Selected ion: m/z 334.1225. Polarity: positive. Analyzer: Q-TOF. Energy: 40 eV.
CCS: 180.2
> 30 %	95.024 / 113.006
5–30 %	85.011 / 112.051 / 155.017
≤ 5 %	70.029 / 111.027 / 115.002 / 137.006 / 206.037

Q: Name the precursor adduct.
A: [M+H]+
Q: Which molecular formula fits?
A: C16H19N3O3S
Q: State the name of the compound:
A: 3-[(1-cyclopentyl-1H-pyrazol-5-yl)formamido]-3-(thiophen-2-yl)propanoic acid
Q: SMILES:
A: O=C(O)CC(NC(=O)c1ccnn1C1CCCC1)c1cccs1
